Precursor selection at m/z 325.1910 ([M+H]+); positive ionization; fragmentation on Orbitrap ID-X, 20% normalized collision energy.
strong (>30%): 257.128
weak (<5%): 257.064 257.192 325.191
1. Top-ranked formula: C20H24N2O2
2. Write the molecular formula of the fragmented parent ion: C20H25N2O2+
3. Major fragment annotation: 257.128 C15H17N2O2+
4. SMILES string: CCN(C(=O)c1ccnc(OC2CCCC2)c1)c1ccccc1C
